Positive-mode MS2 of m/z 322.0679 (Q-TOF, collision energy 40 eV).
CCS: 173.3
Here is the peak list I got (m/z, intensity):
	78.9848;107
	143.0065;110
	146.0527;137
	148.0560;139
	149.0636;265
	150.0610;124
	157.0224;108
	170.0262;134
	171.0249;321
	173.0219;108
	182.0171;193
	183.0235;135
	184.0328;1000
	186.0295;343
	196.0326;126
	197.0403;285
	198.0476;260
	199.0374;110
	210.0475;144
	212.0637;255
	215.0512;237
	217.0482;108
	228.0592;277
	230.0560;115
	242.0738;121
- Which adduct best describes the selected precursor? [M+H]+
- Identify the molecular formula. C13H17ClFNO3S
- Structure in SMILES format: CS(=O)(=O)CCN1CCOC(c2ccc(F)c(Cl)c2)C1
- Common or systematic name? 2-(3-chloro-4-fluorophenyl)-4-(2-methanesulfonylethyl)morpholine
